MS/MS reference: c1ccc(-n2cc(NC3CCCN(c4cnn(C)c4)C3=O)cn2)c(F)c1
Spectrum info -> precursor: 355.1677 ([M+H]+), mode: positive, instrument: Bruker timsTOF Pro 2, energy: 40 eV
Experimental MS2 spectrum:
109.0766 8
122.0409 14
150.0597 10
150.1032 100
188.0626 8
189.1145 10
230.1094 73
337.1579 10
CCS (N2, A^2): 189.6
